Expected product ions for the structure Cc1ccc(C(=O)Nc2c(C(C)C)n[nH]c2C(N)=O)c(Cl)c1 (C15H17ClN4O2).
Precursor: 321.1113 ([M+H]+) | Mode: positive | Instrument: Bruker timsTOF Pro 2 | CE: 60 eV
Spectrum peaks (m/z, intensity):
strong, 30-100%: 125.0160,153.0108,89.0393
medium, 5-30%: 178.0619,99.0003,107.0488
weak, 0-5%: 163.0383,135.0434
Collision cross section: 171.7
